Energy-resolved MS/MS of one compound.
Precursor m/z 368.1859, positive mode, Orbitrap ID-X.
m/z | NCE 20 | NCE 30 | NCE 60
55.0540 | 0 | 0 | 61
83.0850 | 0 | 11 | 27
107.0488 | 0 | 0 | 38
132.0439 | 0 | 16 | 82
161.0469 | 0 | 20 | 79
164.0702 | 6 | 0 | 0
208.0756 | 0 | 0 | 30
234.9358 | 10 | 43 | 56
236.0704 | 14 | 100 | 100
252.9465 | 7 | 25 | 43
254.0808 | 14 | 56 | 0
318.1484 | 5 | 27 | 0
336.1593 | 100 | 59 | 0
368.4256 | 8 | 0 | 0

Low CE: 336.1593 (C21H22NO3+) most intense. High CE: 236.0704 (C15H10NO2+) most intense.
PRECURSOR_TYPE: [M+H]+
Formula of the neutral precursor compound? C22H25NO4
What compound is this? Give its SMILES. COC(=O)c1ccccc1NC(=O)COc1ccc(C2CCCCC2)cc1
